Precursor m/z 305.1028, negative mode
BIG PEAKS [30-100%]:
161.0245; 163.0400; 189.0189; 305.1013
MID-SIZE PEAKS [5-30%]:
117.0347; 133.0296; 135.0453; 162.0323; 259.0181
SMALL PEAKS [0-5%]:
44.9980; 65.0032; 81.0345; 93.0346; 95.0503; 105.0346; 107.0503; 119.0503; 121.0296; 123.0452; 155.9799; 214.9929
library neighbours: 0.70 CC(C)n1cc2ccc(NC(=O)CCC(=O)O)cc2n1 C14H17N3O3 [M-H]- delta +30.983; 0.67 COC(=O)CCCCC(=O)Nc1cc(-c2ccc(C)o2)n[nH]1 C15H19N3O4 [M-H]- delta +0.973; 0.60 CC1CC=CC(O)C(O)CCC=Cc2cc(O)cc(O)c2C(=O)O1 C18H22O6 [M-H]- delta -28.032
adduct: [M-H]-
candidate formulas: C16H18O6 (-0.9 ppm), C12H14F4N4O (-1.0 ppm), C8H20ClFN4O5 (-1.8 ppm), C7H20F2N6OS2 (-2.4 ppm); 25 CHNOPSFCl formulas within 5 ppm
formula: C16H18O6
class: Carbonyl compounds
smiles: c1c(O)cc2c(c1O)C(=O)C1OC1CCCC(C)OC(=O)C2
name: 10,11-Epoxycurvularin
main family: Trichocomaceae
instrument: Orbitrap ID-X
collision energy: stepped or merged NCE 20/30/60
